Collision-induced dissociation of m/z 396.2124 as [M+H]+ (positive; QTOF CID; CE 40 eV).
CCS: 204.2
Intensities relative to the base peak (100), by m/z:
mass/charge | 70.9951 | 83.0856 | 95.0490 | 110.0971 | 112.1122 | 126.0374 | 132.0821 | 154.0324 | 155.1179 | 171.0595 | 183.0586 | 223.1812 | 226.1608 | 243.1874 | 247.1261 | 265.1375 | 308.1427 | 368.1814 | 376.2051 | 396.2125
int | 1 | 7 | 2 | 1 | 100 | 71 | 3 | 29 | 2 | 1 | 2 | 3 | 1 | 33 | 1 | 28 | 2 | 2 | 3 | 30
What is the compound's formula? C20H30FN3O2S
Assigned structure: CCc1nc(CC(=O)N2CCC(NC(=O)C3(CF)CCC3)C(C)(C)C2)cs1
